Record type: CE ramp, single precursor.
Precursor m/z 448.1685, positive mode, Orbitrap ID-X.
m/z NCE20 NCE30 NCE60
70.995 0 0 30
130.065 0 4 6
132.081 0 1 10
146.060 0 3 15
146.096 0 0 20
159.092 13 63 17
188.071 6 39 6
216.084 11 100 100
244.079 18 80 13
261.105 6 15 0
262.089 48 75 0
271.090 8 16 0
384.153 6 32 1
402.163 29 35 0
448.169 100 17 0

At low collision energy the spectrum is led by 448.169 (C25H26N3O3S+); at high energy, 216.084 (C13H14NS+) takes over.
- Give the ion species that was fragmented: [M+H]+
- List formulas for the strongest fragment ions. 402.163 C24H24N3OS+; 384.153 C24H22N3S+; 271.090 C15H15N2OS+; 261.105 C14H17N2OS+; 244.079 C14H14NOS+; 216.084 C13H14NS+; 188.071 C11H10NO2+; 159.092 C10H11N2+
- Assigned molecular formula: C25H25N3O3S
- Inferred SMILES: CC(C)c1ccc(-c2nc(CC(=O)NC(Cc3c[nH]c4ccccc34)C(=O)O)cs2)cc1
